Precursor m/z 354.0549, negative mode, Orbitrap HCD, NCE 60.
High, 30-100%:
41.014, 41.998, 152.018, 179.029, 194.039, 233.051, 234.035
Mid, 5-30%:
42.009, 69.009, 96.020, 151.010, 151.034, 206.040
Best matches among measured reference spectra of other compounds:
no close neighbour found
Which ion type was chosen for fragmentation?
[M+Cl]-
What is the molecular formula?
C12H13N7O2S
Compound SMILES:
Cc1noc(CNC(=O)c2c(-n3cnnn3)sc(C)c2C)n1
